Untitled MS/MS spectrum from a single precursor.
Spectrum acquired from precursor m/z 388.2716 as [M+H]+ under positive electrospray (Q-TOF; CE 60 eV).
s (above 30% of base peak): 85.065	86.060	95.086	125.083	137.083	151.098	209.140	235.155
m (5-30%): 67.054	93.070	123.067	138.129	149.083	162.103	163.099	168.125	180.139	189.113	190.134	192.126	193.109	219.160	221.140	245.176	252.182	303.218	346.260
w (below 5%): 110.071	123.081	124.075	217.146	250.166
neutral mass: 387.2634
fragments: 252.182 C12H22N5O+, 235.155 C12H19N4O+, 209.140 C10H17N4O+, 151.098 C7H11N4+, 137.083 C6H9N4+, 95.086 C7H11+, 86.060 C4H8NO+, 85.065 C5H9O+
formula: C21H33N5O2
smiles: CC(=O)N1CCN(c2nnc(C3CC3)n2CC2CCCO2)CC12CCCCC2
name: 1-(4-{5-cyclopropyl-4-[(oxolan-2-yl)methyl]-4H-1,2,4-triazol-3-yl}-1,4-diazaspiro[5.5]undecan-1-yl)ethan-1-one
